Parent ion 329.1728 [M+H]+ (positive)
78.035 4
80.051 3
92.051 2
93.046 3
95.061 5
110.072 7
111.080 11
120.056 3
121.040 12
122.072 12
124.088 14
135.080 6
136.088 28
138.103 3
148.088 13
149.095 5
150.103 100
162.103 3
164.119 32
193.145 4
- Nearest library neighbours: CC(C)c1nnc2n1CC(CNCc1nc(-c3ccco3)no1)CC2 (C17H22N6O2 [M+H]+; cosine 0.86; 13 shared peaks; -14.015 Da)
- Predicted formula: C16H20N6O2
- Formula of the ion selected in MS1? C16H21N6O2+
- For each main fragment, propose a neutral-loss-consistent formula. 164.119 C9H14N3+, 150.103 C8H12N3+, 148.088 C8H10N3+, 136.088 C7H10N3+, 124.088 C6H10N3+, 122.072 C6H8N3+, 121.040 C6H5N2O+, 110.072 C5H8N3+
- Structure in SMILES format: CCc1nnc2n1CC(CNCc1nc(-c3ccco3)no1)CC2
- Which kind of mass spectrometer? Bruker timsTOF Pro 2
- Which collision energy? 60 eV
- CCS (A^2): 171.0
